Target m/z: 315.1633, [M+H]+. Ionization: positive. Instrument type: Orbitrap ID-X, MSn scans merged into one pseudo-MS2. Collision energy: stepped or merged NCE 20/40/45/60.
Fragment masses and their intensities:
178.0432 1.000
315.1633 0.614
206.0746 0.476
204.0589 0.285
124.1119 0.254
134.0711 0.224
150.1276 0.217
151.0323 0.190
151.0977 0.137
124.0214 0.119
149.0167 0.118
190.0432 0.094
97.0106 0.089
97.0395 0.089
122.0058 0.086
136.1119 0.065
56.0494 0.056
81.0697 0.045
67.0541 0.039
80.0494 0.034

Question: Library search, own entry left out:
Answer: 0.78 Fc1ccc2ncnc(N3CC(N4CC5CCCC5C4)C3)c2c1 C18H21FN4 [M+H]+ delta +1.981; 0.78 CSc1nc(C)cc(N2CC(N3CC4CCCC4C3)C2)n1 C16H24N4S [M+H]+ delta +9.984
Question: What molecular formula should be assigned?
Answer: C17H22N4S
Question: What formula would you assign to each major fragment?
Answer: 206.0746 C10H12N3S+; 204.0589 C10H10N3S+; 178.0432 C8H8N3S+
Question: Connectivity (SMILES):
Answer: C1C2CCCC2CN1C1CN(c2ncnc3c(C)csc23)C1
Question: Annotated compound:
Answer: 1-{7-methylthieno[3,2-d]pyrimidin-4-yl}-3-{octahydrocyclopenta[c]pyrrol-2-yl}azetidine
